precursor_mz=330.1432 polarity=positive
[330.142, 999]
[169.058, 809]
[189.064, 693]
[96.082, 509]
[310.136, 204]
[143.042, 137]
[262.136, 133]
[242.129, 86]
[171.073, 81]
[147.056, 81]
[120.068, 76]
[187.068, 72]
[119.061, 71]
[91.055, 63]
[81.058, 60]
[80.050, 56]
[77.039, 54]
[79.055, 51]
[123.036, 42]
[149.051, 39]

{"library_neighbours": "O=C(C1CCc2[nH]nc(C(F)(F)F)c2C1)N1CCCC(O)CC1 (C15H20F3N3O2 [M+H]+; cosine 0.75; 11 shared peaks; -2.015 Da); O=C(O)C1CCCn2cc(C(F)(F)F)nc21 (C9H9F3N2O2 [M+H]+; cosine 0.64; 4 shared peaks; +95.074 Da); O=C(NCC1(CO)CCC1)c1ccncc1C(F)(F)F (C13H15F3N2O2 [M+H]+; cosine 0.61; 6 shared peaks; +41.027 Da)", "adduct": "[M+H]+", "neutral_mass": "329.1351", "formula": "C15H18F3N3O2", "neutral_losses": "FH (hydrogen fluoride) to 310.136", "smiles": "O=C(C1CCc2[nH]nc(C(F)(F)F)c2C1)N1CC(O)(C2CC2)C1", "instrument": "Bruker timsTOF Pro 2", "collision_energy": "stepped 20/40/60 eV", "ccs": "173.5"}
